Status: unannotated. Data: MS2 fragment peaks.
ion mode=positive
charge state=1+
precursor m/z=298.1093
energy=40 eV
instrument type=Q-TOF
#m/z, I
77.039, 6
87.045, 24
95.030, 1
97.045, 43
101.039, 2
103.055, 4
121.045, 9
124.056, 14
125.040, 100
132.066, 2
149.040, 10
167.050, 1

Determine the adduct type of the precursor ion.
[M+H]+
What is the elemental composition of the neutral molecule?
C14H16FNO5
2D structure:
c1cc(F)ccc1C(CC(=O)O)NC(=O)C1COCCO1
Proposed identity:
3-[(1,4-dioxan-2-yl)formamido]-3-(4-fluorophenyl)propanoic acid
